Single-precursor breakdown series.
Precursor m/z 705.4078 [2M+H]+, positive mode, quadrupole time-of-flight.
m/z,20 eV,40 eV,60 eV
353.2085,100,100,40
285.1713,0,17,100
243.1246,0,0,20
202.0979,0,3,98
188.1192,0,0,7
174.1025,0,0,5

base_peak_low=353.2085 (C19H25N6O+); base_peak_high=285.1713 (C16H21N4O+)
{"formula": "C19H24N6O", "smiles": "Cc1cc(C(=O)N2CCCC(n3ccnc3)C2)c2cnn(C(C)C)c2n1"}
